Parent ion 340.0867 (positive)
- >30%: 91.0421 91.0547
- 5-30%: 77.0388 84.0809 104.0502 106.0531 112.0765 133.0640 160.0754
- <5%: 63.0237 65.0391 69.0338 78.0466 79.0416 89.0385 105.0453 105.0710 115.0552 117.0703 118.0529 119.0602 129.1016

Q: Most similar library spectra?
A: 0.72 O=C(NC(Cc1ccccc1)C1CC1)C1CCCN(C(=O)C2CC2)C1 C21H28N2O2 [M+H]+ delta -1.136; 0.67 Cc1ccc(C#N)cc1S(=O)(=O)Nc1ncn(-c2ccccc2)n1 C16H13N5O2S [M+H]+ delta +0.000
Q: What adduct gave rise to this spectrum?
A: [M+H]+
Q: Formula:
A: C16H13N5O2S
Q: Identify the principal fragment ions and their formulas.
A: 104.0502 C7H6N+; 91.0547 C7H7+; 77.0388 C6H5+
Q: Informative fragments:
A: 77.0388 = phenyl
Q: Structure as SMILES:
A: c1c(C#N)ccc(S(=O)(=O)Nc2ncn(-c3ccccc3)n2)c1C
Q: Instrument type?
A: Bruker timsTOF Pro 2
Q: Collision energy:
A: 60 eV
Q: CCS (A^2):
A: 183.7
